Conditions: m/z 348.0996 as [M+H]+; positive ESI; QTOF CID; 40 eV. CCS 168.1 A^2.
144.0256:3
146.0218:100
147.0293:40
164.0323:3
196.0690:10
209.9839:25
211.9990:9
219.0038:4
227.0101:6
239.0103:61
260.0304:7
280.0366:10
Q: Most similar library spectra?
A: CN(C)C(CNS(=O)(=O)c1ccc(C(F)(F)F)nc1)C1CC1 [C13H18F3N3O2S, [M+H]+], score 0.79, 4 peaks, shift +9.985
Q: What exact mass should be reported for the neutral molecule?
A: 347.0915
Q: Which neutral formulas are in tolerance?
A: C14H16F3N3O2S (+2.3 ppm), C19H13N3O4 (+4.9 ppm), C12H23Cl2NO6 (+6.0 ppm); 90 CHNOPSFCl formulas within 10 ppm
Q: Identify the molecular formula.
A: C14H16F3N3O2S
Q: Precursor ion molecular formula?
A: C14H17F3N3O2S+
Q: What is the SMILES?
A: C(#N)CCN(C(C)C1CC1)S(=O)(=O)c1ccc(C(F)(F)F)nc1
